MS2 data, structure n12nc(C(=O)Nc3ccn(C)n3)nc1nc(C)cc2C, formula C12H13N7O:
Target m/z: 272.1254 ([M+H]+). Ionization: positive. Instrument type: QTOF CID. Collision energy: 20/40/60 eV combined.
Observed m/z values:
  96.0561/0.05 [C4H6N3+]
  107.0607/0.12
  120.0562/0.03
  124.0510/0.40 [C5H6N3O+]
  149.0827/0.70 [C7H9N4+]
  175.0623/0.25 [C8H7N4O+]
  254.1153/1.00 [C12H12N7+]
  272.1258/0.51 [C12H14N7O+]
Collision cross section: 163.0
